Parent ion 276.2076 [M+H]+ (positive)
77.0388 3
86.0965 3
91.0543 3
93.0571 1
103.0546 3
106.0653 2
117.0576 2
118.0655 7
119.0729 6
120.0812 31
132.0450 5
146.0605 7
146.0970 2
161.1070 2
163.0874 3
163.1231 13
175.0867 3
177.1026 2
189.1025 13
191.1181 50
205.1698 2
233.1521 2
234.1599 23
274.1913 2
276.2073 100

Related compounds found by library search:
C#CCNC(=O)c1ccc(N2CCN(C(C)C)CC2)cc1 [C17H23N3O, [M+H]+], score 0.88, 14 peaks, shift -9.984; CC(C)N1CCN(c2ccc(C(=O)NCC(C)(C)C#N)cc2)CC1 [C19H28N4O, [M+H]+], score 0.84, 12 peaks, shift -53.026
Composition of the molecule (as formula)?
C16H25N3O
Annotated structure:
C(C)NC(=O)c1ccc(N2CCN(C(C)C)CC2)cc1
Instrument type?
Bruker timsTOF Pro 2
Collision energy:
20/40/60 eV combined
CCS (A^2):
177.7
